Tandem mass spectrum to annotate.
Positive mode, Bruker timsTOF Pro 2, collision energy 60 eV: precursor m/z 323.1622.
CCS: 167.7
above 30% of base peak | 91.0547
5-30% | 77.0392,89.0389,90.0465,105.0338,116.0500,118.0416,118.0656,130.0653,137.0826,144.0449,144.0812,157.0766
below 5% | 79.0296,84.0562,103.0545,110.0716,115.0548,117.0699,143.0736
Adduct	[M+H]+
Formula	C17H18N6O
Smiles	Cc1nc2n(n1)CCN(C(=O)c1ccc(Cn3cccn3)cc1)C2
Name	1-[(4-{2-methyl-5H,6H,7H,8H-[1,2,4]triazolo[1,5-a]pyrazine-7-carbonyl}phenyl)methyl]-1H-pyrazole
